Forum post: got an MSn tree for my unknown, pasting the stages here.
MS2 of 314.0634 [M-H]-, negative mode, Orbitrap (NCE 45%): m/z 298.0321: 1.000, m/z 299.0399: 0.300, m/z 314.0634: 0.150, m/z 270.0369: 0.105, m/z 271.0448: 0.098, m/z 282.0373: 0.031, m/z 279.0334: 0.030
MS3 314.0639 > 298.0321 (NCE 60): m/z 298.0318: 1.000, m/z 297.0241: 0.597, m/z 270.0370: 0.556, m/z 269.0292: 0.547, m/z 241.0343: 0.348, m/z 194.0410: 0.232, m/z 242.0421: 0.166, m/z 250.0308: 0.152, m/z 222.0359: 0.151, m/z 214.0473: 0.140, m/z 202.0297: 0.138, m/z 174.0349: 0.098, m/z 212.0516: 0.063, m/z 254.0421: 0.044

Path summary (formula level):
C17H10F2NO3- -(CH4)-> C16H6F2NO3-
Question: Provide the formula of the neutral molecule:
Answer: C17H11F2NO3
Question: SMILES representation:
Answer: COc1ccc(C(=O)c2c[nH]c3cc(F)c(F)cc3c2=O)cc1
